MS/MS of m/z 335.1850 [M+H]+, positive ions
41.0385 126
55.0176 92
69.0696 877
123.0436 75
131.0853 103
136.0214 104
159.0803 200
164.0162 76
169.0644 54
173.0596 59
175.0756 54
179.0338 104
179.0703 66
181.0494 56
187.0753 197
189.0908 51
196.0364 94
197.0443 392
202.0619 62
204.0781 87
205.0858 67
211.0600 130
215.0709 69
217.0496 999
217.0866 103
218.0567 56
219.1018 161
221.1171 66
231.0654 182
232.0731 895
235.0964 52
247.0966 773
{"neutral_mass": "334.1780", "formula": "C19H26O5", "fragments": "247.0966 C14H15O4+, 232.0731 C13H12O4+, 217.0496 C12H9O4+, 197.0443 C9H9O5+, 69.0696 C5H9+", "smiles": "COC(=O)c1c2c(c(OC)c3c1CCC(C)(C)O3)OC(C)(C)CC2", "instrument": "Orbitrap ID-X", "collision_energy": "NCE 60"}
